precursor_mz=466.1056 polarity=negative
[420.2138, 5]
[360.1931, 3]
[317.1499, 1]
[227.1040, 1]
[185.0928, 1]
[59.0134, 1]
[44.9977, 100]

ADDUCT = [M+HCOO]-
CANDIDATE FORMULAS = C15H24N3O7PS (+0.3 ppm), C20H18F3N3O2S (+0.5 ppm), C17H16F5N3O4 (+3.1 ppm); 109 CHNOPSFCl formulas within 5 ppm
FORMULA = C20H18F3N3O2S
RDBE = 12
SMILES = Cn1cc(S(=O)(=O)N2Cc3ccccc3C(c3ccccc3)C2)c(C(F)(F)F)n1
INSTRUMENT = Orbitrap ID-X
COLLISION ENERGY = 15% (normalized)
